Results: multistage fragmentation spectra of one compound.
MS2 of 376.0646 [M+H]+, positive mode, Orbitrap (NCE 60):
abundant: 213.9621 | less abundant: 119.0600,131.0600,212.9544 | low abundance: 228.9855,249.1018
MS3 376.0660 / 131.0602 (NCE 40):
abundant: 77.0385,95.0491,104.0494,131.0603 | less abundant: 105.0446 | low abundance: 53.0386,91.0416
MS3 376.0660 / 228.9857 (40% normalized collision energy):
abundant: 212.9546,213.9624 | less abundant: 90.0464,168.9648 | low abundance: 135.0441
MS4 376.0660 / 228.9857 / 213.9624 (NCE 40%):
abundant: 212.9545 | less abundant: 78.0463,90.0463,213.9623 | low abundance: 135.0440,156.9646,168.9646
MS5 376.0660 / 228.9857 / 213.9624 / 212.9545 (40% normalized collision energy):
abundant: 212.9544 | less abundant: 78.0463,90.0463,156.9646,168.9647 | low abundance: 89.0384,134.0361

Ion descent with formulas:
C17H19BrN3O2+, minus C9H12BrNO2 gives C8H7N2+
C17H19BrN3O2+, minus C8H9N3 gives C9H10BrO2+, minus CH3 gives C8H7BrO2+, minus H gives C8H6BrO2+
Predicted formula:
C17H18BrN3O2
Molecular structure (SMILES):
c1cccc2nc(CNCc3cc(Br)cc(OC)c3OC)[nH]c12
